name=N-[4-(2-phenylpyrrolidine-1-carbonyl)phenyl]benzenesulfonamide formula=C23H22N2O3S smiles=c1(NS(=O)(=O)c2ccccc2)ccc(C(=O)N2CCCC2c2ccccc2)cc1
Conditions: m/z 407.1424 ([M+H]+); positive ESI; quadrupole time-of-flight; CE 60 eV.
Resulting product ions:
- 119.037  100 <C7H5NO+>
- 77.039  48 <C6H5+>
- 91.055  34 <C7H7+>
- 91.042  32 <C6H5N+>
- 260.038  25 <C13H10NO3S+>
- 131.086  13 <C10H11+>
- 116.063  10 <C9H8+>
- 125.006  8 <C6H5OS+>
- 141.001  8 <C6H5O2S+>
- 115.054  7 <C9H7+>
- 92.026  6
- 129.070  6 <C10H9+>
CCS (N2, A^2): 204.2
